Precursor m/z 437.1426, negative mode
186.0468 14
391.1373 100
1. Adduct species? [M+HCOO]-
2. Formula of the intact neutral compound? C22H18F2N4O
3. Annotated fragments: 391.1373 C22H17F2N4O-; 186.0468 C10H5FN3-
4. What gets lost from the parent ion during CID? CH2O2 (formic acid from the adduct) to 391.1373
5. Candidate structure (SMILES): N#Cc1cnc2ccc(F)cc2c1N1CCC(C(=O)Nc2ccc(F)cc2)CC1
6. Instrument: Orbitrap ID-X
7. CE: NCE 20%
